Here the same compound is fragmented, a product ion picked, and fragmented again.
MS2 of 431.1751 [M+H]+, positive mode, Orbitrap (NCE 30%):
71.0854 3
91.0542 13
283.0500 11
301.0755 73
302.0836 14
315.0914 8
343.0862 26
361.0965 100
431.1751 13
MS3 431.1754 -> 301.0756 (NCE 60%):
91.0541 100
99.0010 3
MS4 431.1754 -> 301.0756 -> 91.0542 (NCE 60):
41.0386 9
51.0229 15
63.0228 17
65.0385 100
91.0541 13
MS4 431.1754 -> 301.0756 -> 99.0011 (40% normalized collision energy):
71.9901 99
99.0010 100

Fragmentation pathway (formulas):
C21H27N4O4S+ -(C7H14O2)-> C14H13N4O2S+ -(C7H6N4O2S)-> C7H7+
FORMULA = C21H26N4O4S
SMILES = CCCCCOC(=O)CSc1nc2c(c(=O)n(Cc3ccccc3)c(=O)n2C)n1C
